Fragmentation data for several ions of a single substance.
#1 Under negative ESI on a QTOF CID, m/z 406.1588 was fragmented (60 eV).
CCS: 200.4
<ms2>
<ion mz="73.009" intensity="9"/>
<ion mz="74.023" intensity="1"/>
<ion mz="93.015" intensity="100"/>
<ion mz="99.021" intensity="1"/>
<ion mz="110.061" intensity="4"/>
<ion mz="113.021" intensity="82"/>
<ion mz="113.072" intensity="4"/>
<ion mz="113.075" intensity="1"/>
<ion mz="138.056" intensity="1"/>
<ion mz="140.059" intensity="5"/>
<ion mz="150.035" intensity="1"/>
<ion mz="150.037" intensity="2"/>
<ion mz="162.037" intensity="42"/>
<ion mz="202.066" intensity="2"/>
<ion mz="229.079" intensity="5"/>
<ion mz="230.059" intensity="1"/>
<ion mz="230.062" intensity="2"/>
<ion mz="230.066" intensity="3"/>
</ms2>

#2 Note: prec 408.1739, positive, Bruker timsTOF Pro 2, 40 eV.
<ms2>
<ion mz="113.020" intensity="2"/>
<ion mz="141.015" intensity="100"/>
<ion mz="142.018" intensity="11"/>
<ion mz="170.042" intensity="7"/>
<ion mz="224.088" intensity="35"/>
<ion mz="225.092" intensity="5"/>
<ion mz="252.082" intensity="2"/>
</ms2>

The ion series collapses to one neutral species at 407.1661 from 406.1588 as [M-H]-; 407.1666 from 408.1739 as [M+H]+.
{"formula": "C20H23F2N3O4", "fragments": "from the [M-H]- precursor, 140.059 C6H8N2O2-, 113.072 C5H9N2O-, 113.021 C6H3F2-, 110.061 C6H8NO-, 73.009 C6H-", "smiles": "CC(C)N1C(=O)CC(NC(=O)C2CCN(C(=O)c3ccc(F)cc3F)CC2)C1=O"}
